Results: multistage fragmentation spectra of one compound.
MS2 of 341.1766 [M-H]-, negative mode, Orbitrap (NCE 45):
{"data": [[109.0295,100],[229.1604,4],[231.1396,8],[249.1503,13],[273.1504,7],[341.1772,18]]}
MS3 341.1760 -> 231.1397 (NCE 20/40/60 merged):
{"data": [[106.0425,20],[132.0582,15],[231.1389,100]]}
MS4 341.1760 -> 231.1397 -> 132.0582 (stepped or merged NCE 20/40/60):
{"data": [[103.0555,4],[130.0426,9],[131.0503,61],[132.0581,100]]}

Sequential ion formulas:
C21H25O4- -(C6H6O2)-> C15H19O2- -(C6H11O)-> C9H8O-
Formula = C21H26O4
Smiles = O=C(CCCCCCCCc1ccc(O)cc1)c1c(O)cccc1O
Name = Malabaricone B
